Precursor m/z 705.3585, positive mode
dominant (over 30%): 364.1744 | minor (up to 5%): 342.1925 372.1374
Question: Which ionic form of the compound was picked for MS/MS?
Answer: [2M+Na]+
Question: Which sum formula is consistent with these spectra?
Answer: C18H23N5O2
Question: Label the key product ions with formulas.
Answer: 364.1744 C18H23N5NaO2+
Question: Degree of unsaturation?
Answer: 10
Question: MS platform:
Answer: Bruker timsTOF Pro 2
Question: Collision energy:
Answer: stepped 20/40/60 eV
Question: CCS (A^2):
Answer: 261.7
